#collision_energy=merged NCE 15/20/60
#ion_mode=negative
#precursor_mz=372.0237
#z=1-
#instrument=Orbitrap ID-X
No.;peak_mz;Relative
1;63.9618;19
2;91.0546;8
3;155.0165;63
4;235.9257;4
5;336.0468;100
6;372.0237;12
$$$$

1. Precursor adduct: [M+Cl]-
2. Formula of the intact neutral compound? C16H16ClNO3S
3. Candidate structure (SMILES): Cc1ccc(S(=O)(=O)CCC(=O)Nc2ccc(Cl)cc2)cc1
4. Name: N-(4-chlorophenyl)-3-[(4-methylphenyl)sulfonyl]propanamide
